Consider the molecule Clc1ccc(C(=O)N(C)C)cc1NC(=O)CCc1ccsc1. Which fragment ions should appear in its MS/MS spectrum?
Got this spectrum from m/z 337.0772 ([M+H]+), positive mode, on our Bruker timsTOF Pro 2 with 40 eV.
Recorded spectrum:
97.011 (1000) C5H5S+; 256.043 (856) C14H10NO2S+; 154.006 (780) C7H5ClNO+; 121.011 (380) C7H5S+; 199.064 (357) C9H12ClN2O+;
72.045 (248) C3H6NO+; 111.027 (246) C6H7S+; 228.048 (218) C13H10NOS+; 126.011 (153) C6H5ClN+; 200.059 (95) C11H8N2O2+;
159.032 (90); 292.020 (67) C14H11ClNO2S+; 146.024 (57) C8H4NO2+; 195.068 (44) C10H12ClN2+; 210.038 (31) C13H8NS+;
227.041 (24)
